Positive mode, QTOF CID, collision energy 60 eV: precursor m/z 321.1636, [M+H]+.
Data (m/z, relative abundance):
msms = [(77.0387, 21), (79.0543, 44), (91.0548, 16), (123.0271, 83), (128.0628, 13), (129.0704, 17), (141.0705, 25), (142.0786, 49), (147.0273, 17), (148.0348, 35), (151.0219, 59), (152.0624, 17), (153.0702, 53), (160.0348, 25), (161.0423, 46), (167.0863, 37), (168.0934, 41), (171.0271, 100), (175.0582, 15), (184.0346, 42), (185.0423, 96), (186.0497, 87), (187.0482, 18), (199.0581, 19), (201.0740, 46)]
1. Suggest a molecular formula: C17H24N2O2S
2. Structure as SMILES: CC(=O)NCCNC(=O)c1cc(C)ccc1SC1CCCC1
3. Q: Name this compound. N-(2-{[2-(cyclopentylsulfanyl)-5-methylphenyl]formamido}ethyl)acetamide
